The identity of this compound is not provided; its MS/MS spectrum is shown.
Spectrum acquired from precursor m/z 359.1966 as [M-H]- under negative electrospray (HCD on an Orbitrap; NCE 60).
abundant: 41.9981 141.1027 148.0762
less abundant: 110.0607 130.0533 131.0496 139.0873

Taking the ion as [M-H]-, the neutral mass is 359.1966 + 1.0073 = 360.2039 Da.
Accurate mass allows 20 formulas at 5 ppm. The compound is C20H28N2O4 (-2.9 ppm, 8 rings plus double bonds).
Given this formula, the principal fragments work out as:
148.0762 C9H10NO-, loss of C11H17NO3
141.1027 C7H13N2O-, loss of C13H14O3
139.0873 C7H11N2O-, loss of C13H16O3
131.0496 C9H7O-, loss of C11H20N2O3
110.0607 C6H8NO-, loss of C14H19NO3
41.9981 CNO-, loss of C19H27NO3; cyanate
Each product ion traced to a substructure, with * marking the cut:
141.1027 *N1CCC(C(=O)N(*)C)CC1
139.0873 *N1CCC(C(=O)N(*)C)CC1
The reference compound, CC(C)N(C)C(=O)C1CCN(C(=O)CCc2ccc(C(=O)O)cc2)CC1, has the formula C20H28N2O4.
